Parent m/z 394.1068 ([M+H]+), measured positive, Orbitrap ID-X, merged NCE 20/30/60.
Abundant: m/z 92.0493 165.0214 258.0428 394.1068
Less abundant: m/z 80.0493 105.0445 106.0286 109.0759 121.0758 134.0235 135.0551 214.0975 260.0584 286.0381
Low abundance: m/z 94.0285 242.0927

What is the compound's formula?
C20H16ClN5O2
Name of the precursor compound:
1-{[5-(4-CHLOROPHENYL)-1,2,4-OXADIAZOL-3-YL]METHYL}-N-[(PYRIDIN-3-YL)METHYL]-1H-PYRROLE-2-CARBOXAMIDE
Structure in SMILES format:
O=C(NCc1cccnc1)c1cccn1Cc1noc(-c2ccc(Cl)cc2)n1
